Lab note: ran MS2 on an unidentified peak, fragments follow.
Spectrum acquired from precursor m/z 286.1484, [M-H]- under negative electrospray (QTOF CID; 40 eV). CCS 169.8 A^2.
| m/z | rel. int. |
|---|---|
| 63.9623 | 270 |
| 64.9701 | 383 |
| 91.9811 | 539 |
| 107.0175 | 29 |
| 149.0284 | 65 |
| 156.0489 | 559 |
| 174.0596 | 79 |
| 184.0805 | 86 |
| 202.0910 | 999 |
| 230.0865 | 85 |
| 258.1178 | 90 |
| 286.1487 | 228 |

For [M-H]- the neutral molecule weighs 286.1484 + 1.0073 = 287.1557.
A 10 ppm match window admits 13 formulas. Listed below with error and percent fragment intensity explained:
C12H19F2N5O -0.3 ppm, 42%
C14H25NO3S +0.6 ppm, 100%
C15H18FN5 +3.7 ppm, 31%
C7H22FN7O2S +5.9 ppm, 75%
Fragment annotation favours C14H25NO3S, with a +0.6 ppm error and RDBE of 3.
Fragment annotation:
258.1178 C12H20NO3S-, loss of ethylene (C2H4)
202.0910 C9H16NO2S-, loss of C5H8O
184.0805 C9H14NOS-, loss of C5H10O2
156.0489 C7H10NOS-, loss of C7H14O2
91.9811 CH2NO2S-, loss of C13H22O
64.9701 HO2S-, loss of C14H23NO
63.9623 O2S-, loss of C14H24NO
The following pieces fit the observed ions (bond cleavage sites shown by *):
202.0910 *S(=O)(=O)NCC1(C2CCC2)CCC1
91.9811 *CNS(*)(=O)=O
These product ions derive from CC1OCCC1S(=O)(=O)NCC1(C2CCC2)CCC1, molecular formula C14H25NO3S.
